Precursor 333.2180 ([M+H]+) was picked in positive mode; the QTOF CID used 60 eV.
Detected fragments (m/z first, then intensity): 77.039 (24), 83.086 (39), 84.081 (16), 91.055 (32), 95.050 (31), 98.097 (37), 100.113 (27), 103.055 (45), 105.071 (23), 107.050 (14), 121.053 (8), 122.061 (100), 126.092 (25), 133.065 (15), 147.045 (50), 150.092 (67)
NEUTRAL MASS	332.2100
PRECURSOR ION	C19H29N2O3+
FRAGMENTS	150.092 C9H12NO+; 147.045 C9H7O2+; 122.061 C7H8NO+; 103.055 C8H7+; 83.086 C6H11+
DIAGNOSTIC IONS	91.055 = benzyl/tropylium, 77.039 = phenyl
FORMULA	C19H28N2O3
RDBE	7
GROUPS	amide; benzene ring; piperidine
SMILES	CCOc1ccccc1C(CC(=O)N1CCC(C)CC1)NC(C)=O
